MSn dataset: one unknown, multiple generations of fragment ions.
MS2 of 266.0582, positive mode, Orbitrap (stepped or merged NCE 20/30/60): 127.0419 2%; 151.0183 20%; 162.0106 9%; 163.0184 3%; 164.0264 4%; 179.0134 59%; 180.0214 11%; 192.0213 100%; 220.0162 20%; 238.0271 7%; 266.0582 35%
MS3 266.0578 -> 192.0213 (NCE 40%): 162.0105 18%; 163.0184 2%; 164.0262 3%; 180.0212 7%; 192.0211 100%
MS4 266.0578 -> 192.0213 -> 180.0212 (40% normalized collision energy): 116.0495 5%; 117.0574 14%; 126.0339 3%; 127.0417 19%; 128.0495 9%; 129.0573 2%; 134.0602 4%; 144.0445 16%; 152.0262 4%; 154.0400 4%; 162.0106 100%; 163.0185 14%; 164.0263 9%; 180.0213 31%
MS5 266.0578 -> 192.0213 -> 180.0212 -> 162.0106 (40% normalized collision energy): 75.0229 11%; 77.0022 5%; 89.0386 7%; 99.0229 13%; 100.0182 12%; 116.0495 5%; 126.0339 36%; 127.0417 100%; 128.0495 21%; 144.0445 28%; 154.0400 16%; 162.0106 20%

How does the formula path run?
C13H13ClNO3+ -(C3H6O2)-> C10H7ClNO+ -(C)-> C9H7ClNO+ -(H2O)-> C9H5ClN+
adduct: [M+H]+
formula: C13H12ClNO3
smiles: c1ccc2c(Cl)ccc(OCC(=O)OCC)c2n1
